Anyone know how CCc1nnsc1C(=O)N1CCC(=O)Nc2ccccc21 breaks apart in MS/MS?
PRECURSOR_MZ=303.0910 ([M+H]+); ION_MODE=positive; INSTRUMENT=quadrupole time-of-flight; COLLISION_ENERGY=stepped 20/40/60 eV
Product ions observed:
strong (>30%): 119.061 [C7H7N2+] 147.056 [C8H7N2O+] 303.092 [C14H15N4O2S+]
medium (5-30%): 135.056 [C7H7N2O+]
weak (<5%): 92.050 [C6H6N+] 113.007 115.033 [C4H7N2S+] 221.075
Collision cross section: 166.7
